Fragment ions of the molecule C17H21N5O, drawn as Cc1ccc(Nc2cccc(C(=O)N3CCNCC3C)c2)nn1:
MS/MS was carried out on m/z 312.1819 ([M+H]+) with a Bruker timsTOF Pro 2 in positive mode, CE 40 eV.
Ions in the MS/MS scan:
Tall [over 30%]	184.087, 212.085, 183.079
Medium [5 to 30%]	92.051, 157.074 [C10H9N2+]
Short [up to 5%]	59.036
CCS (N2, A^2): 201.8
